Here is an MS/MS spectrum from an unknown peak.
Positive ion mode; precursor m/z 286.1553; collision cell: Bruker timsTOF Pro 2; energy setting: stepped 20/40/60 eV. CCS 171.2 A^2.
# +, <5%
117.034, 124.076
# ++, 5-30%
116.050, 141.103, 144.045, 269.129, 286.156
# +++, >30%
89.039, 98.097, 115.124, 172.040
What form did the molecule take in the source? [M+H]+
Monoisotopic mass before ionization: 285.1477
Parent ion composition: C16H20N3O2+
Base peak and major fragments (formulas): 269.129 C16H17N2O2+; 172.040 C10H6NO2+; 144.045 C9H6NO+; 141.103 C7H13N2O+; 116.050 C8H6N+; 115.124 C6H15N2+; 98.097 C6H12N+
What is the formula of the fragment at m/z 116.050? C8H6N+
NEUTRAL_LOSSES: H3N (ammonia) to 269.129
Q: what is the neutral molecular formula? C16H19N3O2
Unsaturation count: 9
Moieties: amide, primary amine, benzene ring, pyridine, piperidine
Which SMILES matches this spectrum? C1C(CN)CCCN1C(=O)c1c[nH]c(=O)c2ccccc12
